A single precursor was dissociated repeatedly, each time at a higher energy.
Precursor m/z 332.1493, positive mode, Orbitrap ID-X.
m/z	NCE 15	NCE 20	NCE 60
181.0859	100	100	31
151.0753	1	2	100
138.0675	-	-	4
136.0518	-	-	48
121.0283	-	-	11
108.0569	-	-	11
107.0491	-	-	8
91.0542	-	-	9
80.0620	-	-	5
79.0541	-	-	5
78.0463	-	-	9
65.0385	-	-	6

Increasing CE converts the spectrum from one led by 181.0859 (C10H13O3+) to one led by 151.0753 (C9H11O2+).
ADDUCT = [M+H]+
FRAGMENTS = 181.0859 C10H13O3+, 151.0753 C9H11O2+, 136.0518 C8H8O2+, 121.0283 C7H5O2+, 108.0569 C7H8O+
FORMULA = C18H21NO5
SMILES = COc1cc(OC)c(OC)cc1CNCc1ccc2c(c1)OCO2
NAME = 1-(1,3-benzodioxol-5-yl)-N-(2,4,5-trimethoxybenzyl)methanamine
